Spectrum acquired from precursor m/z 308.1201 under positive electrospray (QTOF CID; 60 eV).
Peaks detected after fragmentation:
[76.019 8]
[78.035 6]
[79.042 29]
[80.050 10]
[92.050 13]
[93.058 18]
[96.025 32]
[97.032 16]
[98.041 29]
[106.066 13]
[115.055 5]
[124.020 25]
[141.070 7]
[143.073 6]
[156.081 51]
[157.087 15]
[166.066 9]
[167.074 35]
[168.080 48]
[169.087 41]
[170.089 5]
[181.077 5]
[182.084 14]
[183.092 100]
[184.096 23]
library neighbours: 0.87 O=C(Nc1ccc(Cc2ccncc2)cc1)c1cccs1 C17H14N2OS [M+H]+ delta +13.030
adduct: [M+H]+
candidate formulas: C9H17N5O7 (+0.1 ppm), C7H17ClF3N7O (-2.3 ppm), C18H14FN3O (+2.4 ppm), C21H13N3 (+6.1 ppm); 38 CHNOPSFCl formulas within 10 ppm
formula: C18H14FN3O
groups: amide; benzene ring; pyridine; aryl fluoride
smiles: O=C(Nc1ccc(Cc2ccncc2)cc1)c1ccncc1F
